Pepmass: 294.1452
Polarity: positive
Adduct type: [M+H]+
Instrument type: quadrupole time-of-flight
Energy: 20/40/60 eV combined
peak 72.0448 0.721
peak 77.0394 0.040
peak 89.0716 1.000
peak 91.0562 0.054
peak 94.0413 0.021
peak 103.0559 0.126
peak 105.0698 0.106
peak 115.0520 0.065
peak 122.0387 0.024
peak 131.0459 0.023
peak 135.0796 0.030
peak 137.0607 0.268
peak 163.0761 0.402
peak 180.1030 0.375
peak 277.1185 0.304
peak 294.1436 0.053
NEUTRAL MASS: 293.1376
FORMULA: C14H19N3O4
FRAGMENTS: 277.1185 C14H17N2O4+; 180.1030 C10H14NO2+; 163.0761 C10H11O2+; 137.0607 C8H9O2+; 105.0698 C8H9+; 103.0559 C8H7+; 89.0716 C3H9N2O+; 72.0448 C3H6NO+
NEUTRAL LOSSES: H3N (ammonia) to 277.1185
GROUPS: amide, methoxy, urea, benzene ring
SMILES: COc1cccc2c1OCC(NC(=O)NCCC(N)=O)C2
